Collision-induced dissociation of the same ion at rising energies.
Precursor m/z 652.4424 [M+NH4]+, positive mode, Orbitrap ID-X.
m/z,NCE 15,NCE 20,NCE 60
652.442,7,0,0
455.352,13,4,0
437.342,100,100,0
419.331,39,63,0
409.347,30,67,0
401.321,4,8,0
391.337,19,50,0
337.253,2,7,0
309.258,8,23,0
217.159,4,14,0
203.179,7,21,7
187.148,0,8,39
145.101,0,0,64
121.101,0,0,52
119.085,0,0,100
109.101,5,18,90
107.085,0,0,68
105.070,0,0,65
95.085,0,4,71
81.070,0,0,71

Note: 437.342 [C30H45O2+] is the top peak at low CE, replaced by 119.085 [C9H11+] once the energy is high.
What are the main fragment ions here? 455.352 C30H47O3+, 437.342 C30H45O2+, 419.331 C30H43O+, 409.347 C29H45O+, 391.337 C29H43+, 309.258 C23H33+, 217.159 C15H21O+, 203.179 C15H23+. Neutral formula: C36H58O9. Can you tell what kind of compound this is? Cucurbitacins. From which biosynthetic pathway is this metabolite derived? Terpenoids > Triterpenoids > Cucurbitane triterpenoids. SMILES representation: CC(CC=CC(C)(C)O)C1CCC2(C)C3C(OC4OC(CO)C(O)C(O)C4O)C=C4C(CCC(O)C4(C)C)C3(C=O)CCC12C. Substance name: Momordicoside L.
